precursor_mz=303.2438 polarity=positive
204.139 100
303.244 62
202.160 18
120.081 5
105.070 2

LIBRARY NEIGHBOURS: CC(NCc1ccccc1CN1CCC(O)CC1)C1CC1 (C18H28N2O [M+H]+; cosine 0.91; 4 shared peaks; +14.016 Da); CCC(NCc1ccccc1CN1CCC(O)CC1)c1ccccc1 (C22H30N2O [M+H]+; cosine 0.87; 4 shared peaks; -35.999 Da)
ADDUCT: [M+H]+
NEUTRAL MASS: 302.2358
FORMULA: C19H30N2O
FRAGMENTS: 204.139 C13H18NO+, 202.160 C14H20N+, 120.081 C8H10N+
RDBE: 6
GROUPS: alcohol; secondary amine; tertiary amine; benzene ring; piperidine
NAME: 1-[(2-{[(1-cyclobutylethyl)amino]methyl}phenyl)methyl]piperidin-4-ol
SMILES: CC(NCc1ccccc1CN1CCC(O)CC1)C1CCC1
INSTRUMENT: Bruker timsTOF Pro 2
COLLISION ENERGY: 20 eV
CCS: 173.3
